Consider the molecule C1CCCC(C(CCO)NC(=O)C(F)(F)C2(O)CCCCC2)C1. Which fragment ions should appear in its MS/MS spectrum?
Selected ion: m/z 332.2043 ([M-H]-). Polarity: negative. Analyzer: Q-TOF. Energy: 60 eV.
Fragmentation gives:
1) 94.0111 100 "C2H2F2NO-"
2) 95.0503 3 "C6H7O-"
3) 109.0656 6 "C7H9O-"
4) 111.0812 5 "C7H11O-"
5) 124.1125 4 "C8H14N-"
6) 137.0950 5 "C9H13O-"
7) 138.0917 26 "C8H12NO-"
8) 234.1312 4 "C11H18F2NO2-"
